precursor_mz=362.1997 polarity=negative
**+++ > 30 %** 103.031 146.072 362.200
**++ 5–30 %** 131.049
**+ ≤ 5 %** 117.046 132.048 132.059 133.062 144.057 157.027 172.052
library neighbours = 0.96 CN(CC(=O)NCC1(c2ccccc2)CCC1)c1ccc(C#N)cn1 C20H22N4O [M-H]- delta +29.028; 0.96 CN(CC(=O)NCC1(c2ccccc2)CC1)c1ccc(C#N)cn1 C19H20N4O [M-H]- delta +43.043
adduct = [M-H]-
neutral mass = 363.2059
formula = C21H25N5O
smiles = CN(CC(=O)NC1CCN(Cc2ccccc2)CC1)c1ccc(C#N)cn1
instrument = Bruker timsTOF Pro 2
collision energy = 20/40/60 eV combined
ccs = 197.6
